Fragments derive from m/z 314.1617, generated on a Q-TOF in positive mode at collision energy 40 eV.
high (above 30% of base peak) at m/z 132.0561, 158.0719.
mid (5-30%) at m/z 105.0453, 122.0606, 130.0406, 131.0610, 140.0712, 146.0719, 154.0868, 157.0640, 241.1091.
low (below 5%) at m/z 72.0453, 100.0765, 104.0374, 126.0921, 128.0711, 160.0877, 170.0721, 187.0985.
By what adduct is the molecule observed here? [M+H]+
Neutral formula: C16H19N5O2
Identify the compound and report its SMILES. C1C(N2CC(C(=O)N(C)C)CC2=O)CN1c1ccncc1C#N
